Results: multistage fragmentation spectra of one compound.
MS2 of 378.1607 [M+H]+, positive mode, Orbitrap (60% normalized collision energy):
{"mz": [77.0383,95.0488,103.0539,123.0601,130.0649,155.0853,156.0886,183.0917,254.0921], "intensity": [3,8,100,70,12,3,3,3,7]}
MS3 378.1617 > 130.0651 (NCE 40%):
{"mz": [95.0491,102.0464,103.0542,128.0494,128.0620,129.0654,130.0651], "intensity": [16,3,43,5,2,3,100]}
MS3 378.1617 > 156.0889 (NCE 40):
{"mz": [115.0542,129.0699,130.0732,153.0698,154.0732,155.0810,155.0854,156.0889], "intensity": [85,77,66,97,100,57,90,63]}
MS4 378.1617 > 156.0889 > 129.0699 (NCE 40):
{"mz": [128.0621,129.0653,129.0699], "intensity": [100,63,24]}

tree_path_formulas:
C22H21FN3O2+ -(C13H13FN2O2)-> C9H8N+
Formula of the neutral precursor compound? C22H20FN3O2. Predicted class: Carboxylic acids and derivatives / Amino acids, peptides, and analogues. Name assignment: IM-12. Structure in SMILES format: Cc1[nH]c2ccccc2c1C1=C(NCCc2ccc(F)cc2)C(=O)N(C)C1=O.
